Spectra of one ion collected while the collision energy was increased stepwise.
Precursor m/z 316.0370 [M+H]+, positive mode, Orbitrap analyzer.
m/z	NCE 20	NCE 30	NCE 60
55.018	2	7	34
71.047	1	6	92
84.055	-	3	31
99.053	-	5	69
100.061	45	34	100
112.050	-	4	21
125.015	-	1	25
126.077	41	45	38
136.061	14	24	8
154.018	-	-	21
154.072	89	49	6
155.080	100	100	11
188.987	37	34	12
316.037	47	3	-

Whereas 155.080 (C5H9N5O+) is the most intense fragment under gentle conditions, 100.061 (C2H6N5+) prevails under harsh ones.
FRAGMENTS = 188.987 C8H7Cl2O+, 155.080 C5H9N5O+, 154.072 C5H8N5O+, 136.061 C5H6N5+, 126.077 C4H8N5+, 125.015 C7H6Cl+, 100.061 C2H6N5+, 99.053 C2H5N5+
FORMULA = C11H11Cl2N5O2
SMILES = CC(Oc1ccc(Cl)cc1Cl)C(=O)Nc1nnn(C)n1
